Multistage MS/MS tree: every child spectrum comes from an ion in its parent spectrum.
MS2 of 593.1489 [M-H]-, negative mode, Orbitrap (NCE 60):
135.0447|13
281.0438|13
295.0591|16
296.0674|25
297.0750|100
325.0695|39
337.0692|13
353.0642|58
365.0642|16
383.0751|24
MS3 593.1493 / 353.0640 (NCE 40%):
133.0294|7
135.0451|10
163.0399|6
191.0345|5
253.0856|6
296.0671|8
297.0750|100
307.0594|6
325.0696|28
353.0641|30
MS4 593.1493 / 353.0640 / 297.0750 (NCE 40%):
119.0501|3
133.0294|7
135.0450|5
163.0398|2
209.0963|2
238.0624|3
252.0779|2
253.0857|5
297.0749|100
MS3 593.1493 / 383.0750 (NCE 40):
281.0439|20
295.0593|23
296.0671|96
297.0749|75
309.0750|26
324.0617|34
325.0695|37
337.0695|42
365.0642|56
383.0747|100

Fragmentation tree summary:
C27H29O15-, minus C8H16O8 gives C19H13O7-, minus C2O2 gives C17H13O5-
C27H29O15-, minus C7H14O7 gives C20H15O8-
Based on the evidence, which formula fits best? C27H30O15. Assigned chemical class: Phenylpropanoids and polyketides > Isoflavonoids > Isoflavonoid C-glycosides. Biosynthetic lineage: Shikimates and Phenylpropanoids / Isoflavonoids. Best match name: Paniculatin. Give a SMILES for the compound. O=c1c(-c2ccc(O)cc2)coc2c(C3OC(CO)C(O)C(O)C3O)c(O)c(C3OC(CO)C(O)C(O)C3O)c(O)c12. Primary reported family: Rutaceae.
